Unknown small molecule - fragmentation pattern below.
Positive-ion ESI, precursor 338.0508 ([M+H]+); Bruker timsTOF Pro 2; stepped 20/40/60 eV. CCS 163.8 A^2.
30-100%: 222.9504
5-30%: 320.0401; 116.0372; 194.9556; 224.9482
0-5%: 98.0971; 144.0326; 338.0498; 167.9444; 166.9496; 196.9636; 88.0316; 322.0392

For [M+H]+ the neutral molecule weighs 338.0508 - 1.0073 = 337.0435.
The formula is C14H16BrN3O2 (+2.8 ppm, RDBE 8).
The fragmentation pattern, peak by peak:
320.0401 C14H15BrN3O+, loss of water (H2O)
222.9504 C8H4BrN2O+, loss of C6H13NO
194.9556 C7H4BrN2+, loss of C7H13NO2
116.0372 C7H4N2+, loss of C7H13BrNO2
98.0971 C6H12N+, loss of C8H5BrN2O2
Which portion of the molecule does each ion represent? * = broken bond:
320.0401 *CC1(CN(C)C(=O)c2cnn3cccc(Br)c23)CC1
222.9504 *C(=O)c1cnn2cccc(Br)c12
194.9556 *c1cnn2cccc(Br)c12
116.0372 *c1cccn2ncc(*)c12
The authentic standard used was 4-bromo-N-{[1-(hydroxymethyl)cyclopropyl]methyl}-N-methylpyrazolo[1,5-a]pyridine-3-carboxamide, C14H16BrN3O2, SMILES CN(CC1(CO)CC1)C(=O)c1cnn2cccc(Br)c12.
